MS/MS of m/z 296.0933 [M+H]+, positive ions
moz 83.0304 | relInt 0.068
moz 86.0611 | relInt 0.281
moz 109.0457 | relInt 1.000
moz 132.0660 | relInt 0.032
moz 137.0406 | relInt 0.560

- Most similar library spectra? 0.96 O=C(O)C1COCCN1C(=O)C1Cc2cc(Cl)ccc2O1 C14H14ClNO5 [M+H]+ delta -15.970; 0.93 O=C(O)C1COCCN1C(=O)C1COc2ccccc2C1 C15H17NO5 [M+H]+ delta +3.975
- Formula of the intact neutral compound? C14H14FNO5
- Which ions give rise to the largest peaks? 137.0406 C8H6FO+, 109.0457 C7H6F+, 86.0611 C4H8NO+
- Canonical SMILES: Fc1ccc2c(c1)CC(C(=O)N1CCOCC1C(=O)O)O2
- Which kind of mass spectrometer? Bruker timsTOF Pro 2
- Collision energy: 40 eV
- Collision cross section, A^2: 163.0
